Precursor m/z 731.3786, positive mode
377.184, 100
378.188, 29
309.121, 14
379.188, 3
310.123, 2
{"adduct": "[2M+Na]+", "neutral_mass": "354.1943", "formula": "C21H26N2O3", "precursor_ion": "C42H52N4NaO6+", "fragments": "377.184 C21H26N2NaO3+; 309.121 C16H18N2NaO3+", "smiles": "CC(OCc1ccccc1)C(=O)NCc1cccnc1OC1CCCC1", "name": "2-(benzyloxy)-N-{[2-(cyclopentyloxy)pyridin-3-yl]methyl}propanamide", "instrument": "Bruker timsTOF Pro 2", "collision_energy": "40 eV", "ccs": "276.2"}
